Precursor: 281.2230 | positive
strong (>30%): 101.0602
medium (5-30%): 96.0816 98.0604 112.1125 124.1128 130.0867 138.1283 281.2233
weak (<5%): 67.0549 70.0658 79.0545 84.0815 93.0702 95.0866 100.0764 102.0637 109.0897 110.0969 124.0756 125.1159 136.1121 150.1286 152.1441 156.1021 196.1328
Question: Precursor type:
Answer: [M+H]+
Question: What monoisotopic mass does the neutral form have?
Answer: 280.2151
Question: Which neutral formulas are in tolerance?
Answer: C13H29FN2O3 (-1.8 ppm), C16H28N2O2 (+2.3 ppm), C11H29ClN6 (+5.4 ppm), C9H25FN8O (+7.8 ppm); 5 CHNOPSFCl formulas within 10 ppm
Question: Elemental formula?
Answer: C16H28N2O2
Question: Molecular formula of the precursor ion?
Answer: C16H29N2O2+
Question: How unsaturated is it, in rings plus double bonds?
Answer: 4
Question: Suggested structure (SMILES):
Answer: COC(=O)CCCN1CCC2C(CCCN2C2CC2)C1
Question: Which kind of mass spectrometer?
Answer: Bruker timsTOF Pro 2
Question: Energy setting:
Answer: 40 eV
Question: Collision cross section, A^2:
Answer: 166.5
